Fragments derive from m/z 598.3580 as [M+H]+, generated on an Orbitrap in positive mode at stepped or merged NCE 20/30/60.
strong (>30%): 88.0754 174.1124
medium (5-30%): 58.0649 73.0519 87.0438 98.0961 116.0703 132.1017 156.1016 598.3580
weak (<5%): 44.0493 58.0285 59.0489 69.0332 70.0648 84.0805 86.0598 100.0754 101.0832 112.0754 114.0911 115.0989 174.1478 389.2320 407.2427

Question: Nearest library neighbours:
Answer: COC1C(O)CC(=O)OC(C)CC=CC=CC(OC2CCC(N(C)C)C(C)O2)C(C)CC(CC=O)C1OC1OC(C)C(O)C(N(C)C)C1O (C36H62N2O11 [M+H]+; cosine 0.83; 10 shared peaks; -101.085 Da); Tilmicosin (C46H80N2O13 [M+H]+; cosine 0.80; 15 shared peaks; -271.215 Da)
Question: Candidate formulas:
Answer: C31H51NO10 (-1.0 ppm), C26H53F5N3O2PS (-1.5 ppm), C33H45F6N3 (-1.7 ppm); 113 CHNOPSFCl formulas within 5 ppm
Question: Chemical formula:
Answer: C31H51NO10
Question: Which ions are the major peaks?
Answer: 174.1124 C8H16NO3+, 132.1017 C6H14NO2+, 88.0754 C4H10NO+
Question: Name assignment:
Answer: Mycaminosyltylonolide
Question: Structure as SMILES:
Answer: CCC1OC(=O)CC(O)C(C)C(OC2OC(C)C(O)C(N(C)C)C2O)C(CC=O)CC(C)C(=O)C=CC(C)=CC1CO
